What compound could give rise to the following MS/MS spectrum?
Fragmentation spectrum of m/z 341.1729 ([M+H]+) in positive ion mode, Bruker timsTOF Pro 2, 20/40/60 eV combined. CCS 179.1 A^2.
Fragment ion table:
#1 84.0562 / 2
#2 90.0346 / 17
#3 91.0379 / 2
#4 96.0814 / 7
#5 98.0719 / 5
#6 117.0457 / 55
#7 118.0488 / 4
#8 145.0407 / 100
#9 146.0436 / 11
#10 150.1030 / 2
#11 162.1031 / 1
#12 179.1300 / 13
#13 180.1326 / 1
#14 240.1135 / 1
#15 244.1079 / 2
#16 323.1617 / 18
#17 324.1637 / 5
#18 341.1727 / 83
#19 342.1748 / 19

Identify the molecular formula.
C17H20N6O2
In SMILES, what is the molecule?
Cn1cnnc1CC1(O)CCCN(C(=O)c2cccc3[nH]ncc23)C1
